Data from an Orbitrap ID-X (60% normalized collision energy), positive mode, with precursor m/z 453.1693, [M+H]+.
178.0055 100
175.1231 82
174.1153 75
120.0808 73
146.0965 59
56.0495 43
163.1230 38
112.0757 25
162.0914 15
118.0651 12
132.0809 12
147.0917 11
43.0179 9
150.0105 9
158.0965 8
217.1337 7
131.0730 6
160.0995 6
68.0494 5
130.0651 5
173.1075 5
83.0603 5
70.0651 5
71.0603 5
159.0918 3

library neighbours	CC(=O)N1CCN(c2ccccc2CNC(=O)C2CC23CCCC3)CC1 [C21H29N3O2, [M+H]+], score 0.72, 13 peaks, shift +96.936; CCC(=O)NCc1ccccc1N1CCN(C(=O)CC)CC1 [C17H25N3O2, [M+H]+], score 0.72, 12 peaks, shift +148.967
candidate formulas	C14H34ClN4O6PS (-1.1 ppm), C24H25ClN4O3 (+1.1 ppm), C22H30ClN2O4P (-2.5 ppm); 131 CHNOPSFCl formulas within 5 ppm
formula	C24H25ClN4O3
fragments	178.0055 C9H5ClNO+; 175.1231 C11H15N2+; 174.1153 C11H14N2+; 146.0965 C10H12N+; 120.0808 C8H10N+
smiles	CC(=O)N1CCN(c2ccccc2CNC(=O)c2c(-c3ccccc3Cl)noc2C)CC1
